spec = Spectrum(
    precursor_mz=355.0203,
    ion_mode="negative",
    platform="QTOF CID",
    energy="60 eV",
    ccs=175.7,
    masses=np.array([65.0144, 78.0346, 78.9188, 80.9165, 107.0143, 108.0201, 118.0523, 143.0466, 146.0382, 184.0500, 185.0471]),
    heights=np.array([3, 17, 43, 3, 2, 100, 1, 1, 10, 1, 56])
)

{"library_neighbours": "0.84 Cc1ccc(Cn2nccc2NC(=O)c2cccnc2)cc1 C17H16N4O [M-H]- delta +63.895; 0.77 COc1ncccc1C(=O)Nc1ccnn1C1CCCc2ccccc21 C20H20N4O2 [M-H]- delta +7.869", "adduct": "[M-H]-", "neutral_mass": "356.0273", "formula": "C16H13BrN4O", "fragments": "185.0471 C9H5N4O-, 108.0201 C4H2N3O-, 78.9188 Br-, 78.0346 C5H4N-, 65.0144 C3HN2-", "diagnostic_ions": "78.9188 = bromide", "groups": "amide; benzene ring; pyridine; pyrazole; aryl bromide", "smiles": "O=C(Nc1ccnn1Cc1cccc(Br)c1)c1cccnc1"}
